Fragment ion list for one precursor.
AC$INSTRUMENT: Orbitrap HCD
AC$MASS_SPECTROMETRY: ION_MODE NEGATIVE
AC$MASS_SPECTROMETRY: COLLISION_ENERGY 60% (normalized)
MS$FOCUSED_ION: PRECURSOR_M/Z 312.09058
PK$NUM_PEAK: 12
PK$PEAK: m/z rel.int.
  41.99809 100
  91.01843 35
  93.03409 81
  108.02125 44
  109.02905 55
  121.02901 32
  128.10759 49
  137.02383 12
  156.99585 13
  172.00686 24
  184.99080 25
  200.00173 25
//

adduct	[M-H]-
neutral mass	313.0984
precursor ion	C14H18NO5S-
fragments	184.99080 C7H5O4S-, 128.10759 C7H14NO-, 121.02901 C7H5O2-, 109.02905 C6H5O2-, 108.02125 C6H4O2-, 93.03409 C6H5O-, 91.01843 C6H3O-, 41.99809 CNO-
diagnostic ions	41.99809 = cyanate
formula	C14H19NO5S
rdbe	6
groups	amide, sulfonamide, benzene ring
smiles	CC(C)C(C)CC(=O)NS(=O)(=O)c1ccc2c(c1)OCO2
